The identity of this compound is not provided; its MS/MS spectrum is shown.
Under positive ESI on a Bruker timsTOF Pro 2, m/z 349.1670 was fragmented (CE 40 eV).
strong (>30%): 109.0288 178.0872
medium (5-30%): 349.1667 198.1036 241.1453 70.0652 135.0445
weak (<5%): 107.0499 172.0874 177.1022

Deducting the [M+H]+ adduct from the precursor gives 349.1670 - 1.0073 = 348.1597 Da.
Formula: C20H20N4O2, +3.2 ppm, RDBE 13 (one of 59 candidates at 10 ppm).
Breaking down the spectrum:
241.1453 C14H17N4+, loss of C6H4O2
198.1036 C12H12N3+, loss of C8H9NO2
178.0872 C10H12NO2+, loss of C10H9N3
109.0288 C6H5O2+, loss of C14H16N4
70.0652 C4H8N+, loss of C16H13N3O2
Explained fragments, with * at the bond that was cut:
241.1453 *N1CCN(c2ccnc(-c3ccccc3)n2)CC1
178.0872 *CCN(CC*)C(=O)c1ccoc1C
109.0288 *C(=O)c1ccoc1C
ID: Cc1occc1C(=O)N1CCN(c2ccnc(-c3ccccc3)n2)CC1  FORMULA: C20H20N4O2
